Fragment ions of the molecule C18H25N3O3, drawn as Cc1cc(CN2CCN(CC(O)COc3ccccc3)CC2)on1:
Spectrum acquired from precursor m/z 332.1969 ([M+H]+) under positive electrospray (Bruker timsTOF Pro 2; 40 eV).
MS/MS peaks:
99.092 [100] [C5H11N2+]; 96.045 [85] [C5H6NO+]; 98.084 [62] [C5H10N2+]; 249.160 [39] [C14H21N2O2+]; 194.126 [30]; 97.076 [30] [C5H9N2+]; 151.087 [19] [C8H11N2O+]; 113.108 [17] [C6H13N2+]; 111.092 [13] [C6H11N2+]; 332.197 [13] [C18H26N3O3+]; 125.108 [11] [C7H13N2+]; 155.119 [11] [C8H15N2O+]; 114.115 [10] [C6H14N2+]; 105.070 [10] [C8H9+]; 133.065 [9] [C9H9O+]; 234.136 [8] [C13H18N2O2+]; 70.066 [8] [C4H8N+]; 84.068 [8] [C4H8N2+]; 124.099 [7] [C7H12N2+]; 83.061 [6] [C4H7N2+]
Collision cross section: 177.7
